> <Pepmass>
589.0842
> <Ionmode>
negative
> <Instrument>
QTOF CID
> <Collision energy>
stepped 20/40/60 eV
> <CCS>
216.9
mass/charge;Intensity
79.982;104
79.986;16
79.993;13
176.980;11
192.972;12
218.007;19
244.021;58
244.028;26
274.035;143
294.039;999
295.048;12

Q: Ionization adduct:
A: [2M-H]-
Q: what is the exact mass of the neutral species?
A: 295.0461
Q: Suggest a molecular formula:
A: C9H14FN3O3S2
Q: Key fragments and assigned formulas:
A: 79.982 H2NO2S-
Q: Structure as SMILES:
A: Cc1nc(N2CC(F)CC2CO)sc1S(N)(=O)=O
